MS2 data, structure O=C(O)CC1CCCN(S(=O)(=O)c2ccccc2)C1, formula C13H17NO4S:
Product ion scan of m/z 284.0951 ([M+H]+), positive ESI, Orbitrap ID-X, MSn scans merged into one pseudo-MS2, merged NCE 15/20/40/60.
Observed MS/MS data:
51.023 4% [C4H3+]
53.038 5% [C4H5+]
68.049 14% [C4H6N+]
77.038 59% [C6H5+]
83.073 4% [C5H9N+]
95.049 81% [C6H7O+]
96.081 7% [C6H10N+]
97.088 13% [C6H11N+]
140.070 15% [C7H10NO2+]
141.000 29% [C6H5O2S+]
266.085 100% [C13H16NO3S+]
